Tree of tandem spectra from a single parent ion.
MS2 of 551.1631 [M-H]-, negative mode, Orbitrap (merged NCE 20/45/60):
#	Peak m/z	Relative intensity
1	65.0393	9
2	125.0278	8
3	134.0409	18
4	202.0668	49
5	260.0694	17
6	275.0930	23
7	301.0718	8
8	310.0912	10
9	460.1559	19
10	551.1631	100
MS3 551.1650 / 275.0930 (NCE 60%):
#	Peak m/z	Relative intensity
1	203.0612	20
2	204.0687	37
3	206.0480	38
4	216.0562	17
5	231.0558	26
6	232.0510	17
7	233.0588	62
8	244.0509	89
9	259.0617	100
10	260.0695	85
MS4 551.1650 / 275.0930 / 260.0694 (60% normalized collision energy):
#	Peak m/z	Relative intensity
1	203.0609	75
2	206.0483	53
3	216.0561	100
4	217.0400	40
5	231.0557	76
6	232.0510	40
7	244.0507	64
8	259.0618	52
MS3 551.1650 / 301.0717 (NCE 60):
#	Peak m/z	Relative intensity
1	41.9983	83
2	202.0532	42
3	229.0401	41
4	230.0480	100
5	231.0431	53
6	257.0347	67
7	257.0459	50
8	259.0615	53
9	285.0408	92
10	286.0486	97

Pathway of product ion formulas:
C30H21F2N6O3-, minus C14H10F2N2O2 gives C16H11N4O-, minus CH3 gives C15H8N4O-
What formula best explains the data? C30H22F2N6O3. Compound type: Benzene and substituted derivatives / Anilides. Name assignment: Merestinib. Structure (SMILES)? Cc1ccc(C(=O)Nc2ccc(Oc3cc4cnn(C)c4cc3-c3cn[nH]c3)c(F)c2)c(=O)n1-c1ccc(F)cc1.
